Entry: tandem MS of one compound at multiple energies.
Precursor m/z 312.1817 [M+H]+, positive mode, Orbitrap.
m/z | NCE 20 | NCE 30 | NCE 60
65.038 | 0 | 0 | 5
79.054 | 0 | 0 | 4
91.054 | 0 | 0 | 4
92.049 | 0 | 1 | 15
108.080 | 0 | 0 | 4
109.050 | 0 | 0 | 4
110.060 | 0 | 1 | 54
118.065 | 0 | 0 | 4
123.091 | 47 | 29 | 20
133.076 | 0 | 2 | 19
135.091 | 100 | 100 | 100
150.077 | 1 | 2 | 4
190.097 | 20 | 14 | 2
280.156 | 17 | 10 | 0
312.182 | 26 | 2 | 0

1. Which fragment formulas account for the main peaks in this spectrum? 280.156 C16H18N5+; 190.097 C10H12N3O+; 135.091 C8H11N2+; 133.076 C8H9N2+; 123.091 C7H11N2+; 92.049 C6H6N+
2. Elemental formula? C17H21N5O
3. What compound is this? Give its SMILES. CN(C)c1ncccc1CNC(=O)c1ncnc2c1CCCC2
